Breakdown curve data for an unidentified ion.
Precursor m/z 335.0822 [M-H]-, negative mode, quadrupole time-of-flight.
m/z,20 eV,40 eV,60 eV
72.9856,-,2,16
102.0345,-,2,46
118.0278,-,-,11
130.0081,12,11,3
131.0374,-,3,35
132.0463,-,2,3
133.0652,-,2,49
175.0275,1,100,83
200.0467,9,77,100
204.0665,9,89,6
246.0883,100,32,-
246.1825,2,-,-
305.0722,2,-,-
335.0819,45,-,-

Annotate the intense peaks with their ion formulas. 204.0665 C11H10NO3-; 133.0652 C9H9O-; 130.0081 C3H4N3OS-; 102.0345 C7H4N-. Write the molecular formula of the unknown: C14H16N4O4S. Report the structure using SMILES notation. CCOc1ccccc1C(=O)NCC(=O)Nc1nnc(CO)s1.
